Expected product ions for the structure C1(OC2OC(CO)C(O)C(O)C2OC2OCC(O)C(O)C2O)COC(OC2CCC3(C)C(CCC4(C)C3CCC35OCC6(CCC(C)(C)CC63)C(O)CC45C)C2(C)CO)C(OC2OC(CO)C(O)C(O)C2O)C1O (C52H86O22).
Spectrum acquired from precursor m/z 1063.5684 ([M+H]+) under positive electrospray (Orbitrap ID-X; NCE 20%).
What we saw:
(97.0284, 17%) (115.0388, 18%) (133.0495, 14%) (145.0491, 19%) (163.0605, 11%) (233.1903, 33%) (259.0811, 28%) (265.0923, 17%) (295.1029, 59%) (421.3469, 18%) (439.3578, 74%) (457.3680, 100%)
